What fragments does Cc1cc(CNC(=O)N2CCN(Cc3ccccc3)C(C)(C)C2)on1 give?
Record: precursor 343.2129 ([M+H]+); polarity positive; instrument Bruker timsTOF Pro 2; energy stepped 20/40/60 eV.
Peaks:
| m/z | rel. int. | ion |
|---|---|---|
| 91.0548 | 34 | C7H7+ |
| 96.0451 | 7 | C5H6NO+ |
| 98.0969 | 5 | C6H12N+ |
| 100.1127 | 3 | C6H14N+ |
| 134.0974 | 10 | C9H12N+ |
| 141.1031 | 7 | C7H13N2O+ |
| 153.1031 | 4 | C8H13N2O+ |
| 205.1717 | 100 | C13H21N2+ |
| 236.1406 | 18 | C12H18N3O2+ |
| 343.2143 | 11 | C19H27N4O2+ |
Collision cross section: 180.0
